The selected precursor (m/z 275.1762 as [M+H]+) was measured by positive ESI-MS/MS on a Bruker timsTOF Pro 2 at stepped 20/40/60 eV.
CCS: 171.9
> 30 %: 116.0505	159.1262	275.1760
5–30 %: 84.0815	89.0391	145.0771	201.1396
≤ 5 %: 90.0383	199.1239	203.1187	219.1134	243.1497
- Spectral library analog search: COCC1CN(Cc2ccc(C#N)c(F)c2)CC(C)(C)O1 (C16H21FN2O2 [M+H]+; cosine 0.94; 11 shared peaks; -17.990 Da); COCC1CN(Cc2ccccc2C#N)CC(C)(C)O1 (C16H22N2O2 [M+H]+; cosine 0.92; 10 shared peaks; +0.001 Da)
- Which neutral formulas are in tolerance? C16H22N2O2 (+2.9 ppm), C14H27O3P (-3.1 ppm), C15H27ClO2 (-3.8 ppm), C9H19FN8O (+8.5 ppm), C13H26N2O2S (-9.4 ppm); 9 CHNOPSFCl formulas within 10 ppm
- Which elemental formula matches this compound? C16H22N2O2
- Can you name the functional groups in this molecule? methoxy, tertiary amine, nitrile, benzene ring, morpholine
- SMILES: c1cc(CN2CC(COC)OC(C)(C)C2)ccc1C#N
- Name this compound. 4-{[6-(methoxymethyl)-2,2-dimethylmorpholin-4-yl]methyl}benzonitrile
